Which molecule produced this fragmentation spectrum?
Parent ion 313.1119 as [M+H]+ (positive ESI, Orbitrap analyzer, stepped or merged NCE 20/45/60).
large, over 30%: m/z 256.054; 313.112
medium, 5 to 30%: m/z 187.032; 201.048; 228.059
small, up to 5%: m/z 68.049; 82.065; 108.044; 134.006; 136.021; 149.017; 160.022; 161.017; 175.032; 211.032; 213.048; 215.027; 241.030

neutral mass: 312.1045
formula: C16H16N4OS
rdbe: 11
smiles: CC(=NC1CC1)c1c(C)[nH]n(-c2nc3ccccc3s2)c1=O
name: (4Z)-2-(1,3-benzothiazol-2-yl)-4-[1-(cyclopropylamino)ethylidene]-5-methyl-2,4-dihydro-3H-pyrazol-3-one
